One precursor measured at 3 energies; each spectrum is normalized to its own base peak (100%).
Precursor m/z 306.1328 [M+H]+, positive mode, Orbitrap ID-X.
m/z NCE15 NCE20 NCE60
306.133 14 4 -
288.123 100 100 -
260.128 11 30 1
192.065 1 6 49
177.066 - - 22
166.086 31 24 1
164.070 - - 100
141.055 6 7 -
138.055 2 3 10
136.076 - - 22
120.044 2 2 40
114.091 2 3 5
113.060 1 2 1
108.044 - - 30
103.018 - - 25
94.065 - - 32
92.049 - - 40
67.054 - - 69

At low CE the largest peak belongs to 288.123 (C16H18NO4+); by high CE, 164.070 (C9H10NO2+) is largest.
{"formula": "C16H19NO5", "smiles": "C(=O)(OCC)c1ccc(NC(=O)C2CCC(C(=O)O)C2)cc1"}
